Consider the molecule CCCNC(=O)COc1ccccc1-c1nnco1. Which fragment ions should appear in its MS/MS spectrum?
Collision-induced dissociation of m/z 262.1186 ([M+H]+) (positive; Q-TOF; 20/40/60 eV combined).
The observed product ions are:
LARGE (above 30% of base peak): m/z 121.029	175.051 [C9H7N2O2+]	203.046 [C10H7N2O3+]
MEDIUM (5-30%): m/z 93.034 [C6H5O+]	262.119 [C13H16N3O3+]
SMALL (below 5%): m/z 132.045 [C8H6NO+]
CCS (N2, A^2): 156.3
